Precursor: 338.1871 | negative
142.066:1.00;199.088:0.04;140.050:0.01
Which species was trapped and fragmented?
[M-H]-
Which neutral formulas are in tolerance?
C20H25N3O2 (-0.9 ppm), C17H29ClF3N (+0.9 ppm), C15H25F4N3O (+3.0 ppm), C12H30ClN7S (-8.3 ppm); 28 CHNOPSFCl formulas within 10 ppm
Composition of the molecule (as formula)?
C20H25N3O2
Unsaturation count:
10
Compound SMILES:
CC(C)C1NCCC1C(=O)NCC(=O)Nc1cccc2ccccc12
Compound:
N-(naphthalen-1-yl)-2-{[2-(propan-2-yl)pyrrolidin-3-yl]formamido}acetamide
MS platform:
Bruker timsTOF Pro 2
Which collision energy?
60 eV
Collision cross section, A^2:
189.2
